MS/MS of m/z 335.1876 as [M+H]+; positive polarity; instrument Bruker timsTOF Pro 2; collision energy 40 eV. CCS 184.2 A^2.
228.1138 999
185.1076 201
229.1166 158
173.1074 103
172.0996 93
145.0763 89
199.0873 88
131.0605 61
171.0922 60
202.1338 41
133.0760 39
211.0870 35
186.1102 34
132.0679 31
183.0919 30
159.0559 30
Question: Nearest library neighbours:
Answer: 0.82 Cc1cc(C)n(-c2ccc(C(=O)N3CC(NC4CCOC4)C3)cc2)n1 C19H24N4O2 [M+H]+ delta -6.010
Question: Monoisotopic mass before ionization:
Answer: 334.1794
Question: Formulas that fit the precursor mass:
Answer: C20H22N4O (+2.9 ppm), C14H24F2N4O3 (-4.0 ppm), C19H26O5 (+6.9 ppm), C11H25F3N4O4 (-7.4 ppm), C17H32ClO2P (-7.5 ppm); 31 CHNOPSFCl formulas within 10 ppm
Question: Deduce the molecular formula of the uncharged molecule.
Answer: C20H22N4O
Question: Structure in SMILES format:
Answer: Cc1cccc(NC(=O)N2CCCC(c3nc4ccccc4[nH]3)C2)c1
